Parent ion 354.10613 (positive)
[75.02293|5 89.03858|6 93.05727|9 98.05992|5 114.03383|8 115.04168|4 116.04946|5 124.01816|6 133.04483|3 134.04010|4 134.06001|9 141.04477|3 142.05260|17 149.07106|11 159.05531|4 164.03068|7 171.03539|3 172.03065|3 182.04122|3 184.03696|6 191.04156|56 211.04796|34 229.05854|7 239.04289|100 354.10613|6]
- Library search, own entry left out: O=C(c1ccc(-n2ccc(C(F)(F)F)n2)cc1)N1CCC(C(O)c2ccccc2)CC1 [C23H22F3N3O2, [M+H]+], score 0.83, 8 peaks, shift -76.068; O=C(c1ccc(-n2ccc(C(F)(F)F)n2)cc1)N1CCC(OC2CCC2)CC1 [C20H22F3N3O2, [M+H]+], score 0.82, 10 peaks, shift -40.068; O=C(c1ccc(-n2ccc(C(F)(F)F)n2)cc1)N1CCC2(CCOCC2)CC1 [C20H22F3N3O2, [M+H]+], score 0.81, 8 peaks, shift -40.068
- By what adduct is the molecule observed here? [M+H]+
- Formulas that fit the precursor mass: C10H22ClF2N3O4S (+0.3 ppm), C16H14F3N3O3 (+0.4 ppm), C14H11N9O3 (+1.0 ppm), C11H17F6N3OS (-2.3 ppm); 53 CHNOPSFCl formulas within 5 ppm
- Elemental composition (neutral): C16H14F3N3O3
- Best-matching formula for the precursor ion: C16H15F3N3O3+
- Functional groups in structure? carboxylic acid, amide, benzene ring, pyrrolidine, pyrazole, trifluoromethyl
- Compound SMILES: O=C(O)C1CCN(C(=O)c2cccc(-n3ccc(C(F)(F)F)n3)c2)C1
- Instrument: Orbitrap ID-X, MSn scans merged into one pseudo-MS2
- Energy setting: stepped or merged NCE 20/30/40/60
